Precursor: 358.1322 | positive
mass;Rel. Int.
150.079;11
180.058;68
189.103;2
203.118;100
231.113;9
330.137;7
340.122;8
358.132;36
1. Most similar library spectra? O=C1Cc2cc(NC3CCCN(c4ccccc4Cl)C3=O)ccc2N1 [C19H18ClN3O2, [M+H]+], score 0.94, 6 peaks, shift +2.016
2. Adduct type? [M+H]+
3. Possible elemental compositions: C14H23ClF3N3S (-1.1 ppm), C19H20ClN3O2 (+1.5 ppm), C11H18F3N5O5 (-3.0 ppm), C12H22F3N5S2 (-5.5 ppm); 73 CHNOPSFCl formulas within 10 ppm
4. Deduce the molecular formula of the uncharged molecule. C19H20ClN3O2
5. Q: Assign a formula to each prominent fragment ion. 340.122 C19H19ClN3O+; 330.137 C18H21ClN3O+; 231.113 C13H15N2O2+; 203.118 C12H15N2O+; 180.058 C10H11ClN+
6. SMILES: CC(=O)Nc1ccc(NC2CCCN(c3ccccc3Cl)C2=O)cc1
7. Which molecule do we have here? N-(4-{[1-(2-chlorophenyl)-2-oxopiperidin-3-yl]amino}phenyl)acetamide
8. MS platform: Bruker timsTOF Pro 2
9. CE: 20 eV
10. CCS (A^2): 190.1
